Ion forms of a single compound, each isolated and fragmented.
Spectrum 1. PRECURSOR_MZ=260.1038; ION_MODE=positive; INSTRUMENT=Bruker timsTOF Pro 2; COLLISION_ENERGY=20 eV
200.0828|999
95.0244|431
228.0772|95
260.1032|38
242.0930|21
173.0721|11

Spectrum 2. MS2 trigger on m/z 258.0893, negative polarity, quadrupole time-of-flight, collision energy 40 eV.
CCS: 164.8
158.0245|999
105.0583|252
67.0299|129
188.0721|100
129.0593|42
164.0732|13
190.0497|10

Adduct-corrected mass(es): 259.0965 from 260.1038 as [M+H]+, 259.0966 from 258.0893 as [M-H]-.
formula: C13H13N3O3
fragments: from the [M+H]+ precursor, 228.0772 C12H10N3O2+; 200.0828 C11H10N3O+; 95.0244 C4H3N2O+
name: methyl 2-[3-(1H-pyrazole-3-amido)phenyl]acetate
smiles: COC(=O)Cc1cccc(NC(=O)c2cc[nH]n2)c1
